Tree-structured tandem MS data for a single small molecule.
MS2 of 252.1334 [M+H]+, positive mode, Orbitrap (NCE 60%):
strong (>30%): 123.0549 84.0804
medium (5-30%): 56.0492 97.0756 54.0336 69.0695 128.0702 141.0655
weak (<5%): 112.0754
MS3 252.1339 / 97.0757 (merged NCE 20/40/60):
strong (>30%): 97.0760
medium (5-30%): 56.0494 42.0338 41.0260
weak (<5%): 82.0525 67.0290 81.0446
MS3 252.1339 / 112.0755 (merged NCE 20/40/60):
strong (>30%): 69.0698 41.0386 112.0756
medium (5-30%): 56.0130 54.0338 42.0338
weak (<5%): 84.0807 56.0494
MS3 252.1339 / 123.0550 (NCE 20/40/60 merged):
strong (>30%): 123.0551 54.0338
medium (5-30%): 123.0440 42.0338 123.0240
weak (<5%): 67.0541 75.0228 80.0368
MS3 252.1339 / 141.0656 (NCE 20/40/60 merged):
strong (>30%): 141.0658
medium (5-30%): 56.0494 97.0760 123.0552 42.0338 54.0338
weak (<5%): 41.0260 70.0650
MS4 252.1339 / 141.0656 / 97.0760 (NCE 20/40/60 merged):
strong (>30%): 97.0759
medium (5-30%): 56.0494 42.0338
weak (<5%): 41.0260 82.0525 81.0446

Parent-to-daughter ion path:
C12H18N3O3+, minus C7H9NO3 gives C5H9N2+
C12H18N3O3+, minus C6H8N2O2 gives C6H10NO+
C12H18N3O3+, minus C6H11NO2 gives C6H7N2O+
1. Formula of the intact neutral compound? C12H17N3O3
2. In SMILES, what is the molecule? Cc1cc(C(=O)N2CCCCC2C(=O)O)n(C)n1
